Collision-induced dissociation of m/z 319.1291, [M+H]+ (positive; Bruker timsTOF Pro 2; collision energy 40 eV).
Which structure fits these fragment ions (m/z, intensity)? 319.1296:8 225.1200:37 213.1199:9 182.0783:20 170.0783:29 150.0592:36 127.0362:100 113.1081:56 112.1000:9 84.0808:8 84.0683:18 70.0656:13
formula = C14H20F2N2O2S
groups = tertiary amine; benzene ring; piperazine; aryl fluoride
smiles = Fc1ccc(F)cc1CN1CCN(CCS(C)(=O)=O)CC1
name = 1-[(2,5-difluorophenyl)methyl]-4-(2-methanesulfonylethyl)piperazine
